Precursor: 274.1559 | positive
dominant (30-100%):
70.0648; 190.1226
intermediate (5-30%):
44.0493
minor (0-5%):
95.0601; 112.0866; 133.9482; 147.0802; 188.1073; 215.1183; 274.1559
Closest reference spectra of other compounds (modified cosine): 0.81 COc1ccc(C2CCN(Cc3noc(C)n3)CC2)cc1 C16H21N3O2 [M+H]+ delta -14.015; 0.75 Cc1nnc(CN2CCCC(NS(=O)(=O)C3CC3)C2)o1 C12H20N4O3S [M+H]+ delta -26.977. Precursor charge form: [M+H]+. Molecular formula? C15H19N3O2. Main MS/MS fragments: 190.1226 C12H16NO+; 70.0648 C4H8N+; 44.0493 C2H6N+. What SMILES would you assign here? N1(Cc2noc(C)n2)CCC(c2ccc(O)cc2)CC1. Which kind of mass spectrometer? Orbitrap ID-X. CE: NCE 30.
